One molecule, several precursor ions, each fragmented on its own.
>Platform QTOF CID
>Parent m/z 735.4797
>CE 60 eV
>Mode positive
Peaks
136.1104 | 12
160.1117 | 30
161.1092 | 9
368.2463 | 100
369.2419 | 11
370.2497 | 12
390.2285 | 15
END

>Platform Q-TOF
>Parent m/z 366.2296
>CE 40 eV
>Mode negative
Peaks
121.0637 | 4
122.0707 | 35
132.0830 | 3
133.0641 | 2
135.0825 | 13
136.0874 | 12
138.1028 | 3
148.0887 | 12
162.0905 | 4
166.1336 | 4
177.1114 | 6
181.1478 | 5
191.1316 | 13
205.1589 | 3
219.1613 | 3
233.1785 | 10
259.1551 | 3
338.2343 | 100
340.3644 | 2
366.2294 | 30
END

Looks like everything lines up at 367.2362 from 735.4797 as [2M+H]+, 367.2369 from 366.2296 as [M-H]- neutral.
- Anyone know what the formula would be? C21H29N5O
- Which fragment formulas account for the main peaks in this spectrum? from the [M-H]- precursor, 338.2343 C20H28N5-, 191.1316 C10H15N4-, 148.0887 C8H10N3-, 135.0825 C9H11O-, 122.0707 C6H8N3-
- Canonical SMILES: CCc1nc(C2CCN(C3CCCN(c4ccc(C)cc4)C3=O)CC2)n[nH]1
